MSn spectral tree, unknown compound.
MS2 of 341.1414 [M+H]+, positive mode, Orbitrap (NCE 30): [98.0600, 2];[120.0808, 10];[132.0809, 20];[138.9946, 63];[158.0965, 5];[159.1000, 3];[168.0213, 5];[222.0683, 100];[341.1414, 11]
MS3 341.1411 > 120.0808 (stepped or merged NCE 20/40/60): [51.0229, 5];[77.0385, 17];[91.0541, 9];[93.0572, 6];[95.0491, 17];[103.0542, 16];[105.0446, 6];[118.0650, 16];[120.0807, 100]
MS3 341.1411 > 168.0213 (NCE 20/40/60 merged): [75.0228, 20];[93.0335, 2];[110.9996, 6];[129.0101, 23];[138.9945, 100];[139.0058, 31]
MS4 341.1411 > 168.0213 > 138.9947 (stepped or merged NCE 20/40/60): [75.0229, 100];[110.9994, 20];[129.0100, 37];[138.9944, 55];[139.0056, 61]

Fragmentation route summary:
C20H22ClN2O+ -(C12H12ClNO)-> C8H10N+
C20H22ClN2O+ -(C12H15N)-> C8H7ClNO+ -(CH3N)-> C7H4ClO+
- what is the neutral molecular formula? C20H21ClN2O
- Top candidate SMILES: O=C(c1cccc(Cl)c1)N1CCC(N2CCc3ccccc32)CC1
- What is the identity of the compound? 1-[1-(3-CHLOROBENZOYL)PIPERIDIN-4-YL]-2,3-DIHYDRO-1H-INDOLE
